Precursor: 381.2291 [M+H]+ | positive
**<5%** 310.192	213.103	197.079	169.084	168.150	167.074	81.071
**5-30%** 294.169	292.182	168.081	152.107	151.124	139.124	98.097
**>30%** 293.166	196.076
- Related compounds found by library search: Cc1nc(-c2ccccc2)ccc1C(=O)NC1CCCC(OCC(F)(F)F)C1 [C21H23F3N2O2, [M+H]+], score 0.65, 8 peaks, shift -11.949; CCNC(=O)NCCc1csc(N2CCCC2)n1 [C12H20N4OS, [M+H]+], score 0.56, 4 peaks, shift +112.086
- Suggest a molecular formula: C22H28N4O2
- Determine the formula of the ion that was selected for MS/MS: C22H29N4O2+
- What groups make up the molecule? amide, primary amine, benzene ring, pyridine, piperidine
- Proposed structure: Cc1ccc(-c2cncc(C(=O)N3CCCCC3CNC(=O)CCN)c2)cc1
- Instrument: Bruker timsTOF Pro 2
- CE: 40 eV
- CCS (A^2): 202.4
